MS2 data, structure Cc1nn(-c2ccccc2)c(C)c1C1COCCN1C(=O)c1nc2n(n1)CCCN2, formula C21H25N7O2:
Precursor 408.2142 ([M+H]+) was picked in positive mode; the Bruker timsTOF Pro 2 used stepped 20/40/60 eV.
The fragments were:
<mz>122.047 123.031 150.079 151.063 194.105 215.119 236.115 408.215</mz>
<intensity>6 8 41 93 89 32 100 67</intensity>
<ion>"C4H4N5+" "C4H3N4O+" "C6H8N5+" "C6H7N4O+" "C8H12N5O+" "C13H15N2O+" "C10H14N5O2+" "C21H26N7O2+"</ion>
Collision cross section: 204.6
